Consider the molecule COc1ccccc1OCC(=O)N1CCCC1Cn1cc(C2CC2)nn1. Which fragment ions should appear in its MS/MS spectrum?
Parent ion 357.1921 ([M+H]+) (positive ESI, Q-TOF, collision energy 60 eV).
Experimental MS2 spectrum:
68.0503:68[C4H6N+] 77.0394:11[C6H5+] 82.0658:100[C5H8N+] 83.0735:70[C5H9N+] 84.0811:22[C5H10N+] 94.0414:5[C4H4N3+] 96.0812:28[C6H10N+] 97.0522:7 97.0887:56[C6H11N+] 107.0494:6[C7H7O+] 121.0290:8[C7H5O2+] 122.0366:38 124.0759:12[C7H10NO+] 125.0839:85 137.0601:21[C8H9O2+] 202.0867:7[C12H12NO2+]
Ion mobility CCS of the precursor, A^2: 176.3
